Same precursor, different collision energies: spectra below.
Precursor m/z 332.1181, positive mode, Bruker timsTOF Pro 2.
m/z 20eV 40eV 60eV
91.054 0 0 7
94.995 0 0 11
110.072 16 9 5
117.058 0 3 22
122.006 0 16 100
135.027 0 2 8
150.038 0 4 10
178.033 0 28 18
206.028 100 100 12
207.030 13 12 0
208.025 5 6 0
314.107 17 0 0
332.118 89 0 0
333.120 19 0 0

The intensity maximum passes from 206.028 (C10H8NO2S+) at low energy to 122.006 (C6H4NS+) at high energy.
- Selected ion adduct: [M+H]+
- Assign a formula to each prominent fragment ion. 314.107 C15H16N5OS+; 206.028 C10H8NO2S+; 178.033 C9H8NOS+; 150.038 C8H8NS+; 122.006 C6H4NS+; 117.058 C8H7N+; 110.072 C5H8N3+
- From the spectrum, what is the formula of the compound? C15H17N5O2S
- Resolved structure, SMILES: Cc1nc(CCNC(=O)c2ccc3c(c2)NC(=O)C(C)S3)n[nH]1
